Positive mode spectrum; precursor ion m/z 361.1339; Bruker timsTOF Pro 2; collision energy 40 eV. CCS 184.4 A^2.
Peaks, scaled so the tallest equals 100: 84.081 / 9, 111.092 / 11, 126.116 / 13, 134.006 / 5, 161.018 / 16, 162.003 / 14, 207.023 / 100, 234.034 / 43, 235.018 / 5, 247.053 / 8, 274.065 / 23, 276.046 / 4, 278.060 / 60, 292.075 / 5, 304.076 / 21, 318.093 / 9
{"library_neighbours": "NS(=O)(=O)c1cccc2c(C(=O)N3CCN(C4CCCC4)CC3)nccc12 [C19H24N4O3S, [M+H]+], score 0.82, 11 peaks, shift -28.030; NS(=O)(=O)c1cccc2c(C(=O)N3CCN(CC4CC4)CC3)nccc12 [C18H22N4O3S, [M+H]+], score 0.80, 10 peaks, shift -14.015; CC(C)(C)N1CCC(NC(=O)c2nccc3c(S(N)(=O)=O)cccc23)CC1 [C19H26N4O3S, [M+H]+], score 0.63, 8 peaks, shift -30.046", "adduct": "[M+H]+", "neutral_mass": "360.1256", "candidate_formulas": "C12H23F2N2O6P (+1.2 ppm), C13H19F2N6O2P (-2.5 ppm), C17H20N4O3S (+2.8 ppm), C15H30Cl2O3S (-7.4 ppm), C18H21N2O4P (+7.6 ppm); 98 CHNOPSFCl formulas within 10 ppm", "formula": "C17H20N4O3S", "smiles": "NS(=O)(=O)c1cccc2c(C(=O)N3CCN(C4CC4)CC3)nccc12", "name": "1-(4-cyclopropylpiperazine-1-carbonyl)isoquinoline-5-sulfonamide"}
